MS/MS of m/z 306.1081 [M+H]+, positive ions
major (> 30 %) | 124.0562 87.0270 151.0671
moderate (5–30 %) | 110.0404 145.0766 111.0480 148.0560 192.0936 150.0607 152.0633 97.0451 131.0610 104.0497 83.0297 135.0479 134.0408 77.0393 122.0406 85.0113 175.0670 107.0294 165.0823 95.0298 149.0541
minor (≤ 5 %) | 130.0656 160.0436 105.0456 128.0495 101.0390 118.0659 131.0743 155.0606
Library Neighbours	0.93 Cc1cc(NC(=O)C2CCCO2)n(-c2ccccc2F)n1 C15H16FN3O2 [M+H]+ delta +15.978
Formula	C15H16FN3OS
Fragments	192.0936 C10H11FN3+; 97.0451 C6H6F+; 87.0270 C4H7S+
Smiles	Cc1cc(NC(=O)C2CCCS2)n(-c2ccccc2F)n1
Instrument	Bruker timsTOF Pro 2
Collision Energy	60 eV
Ccs	167.1
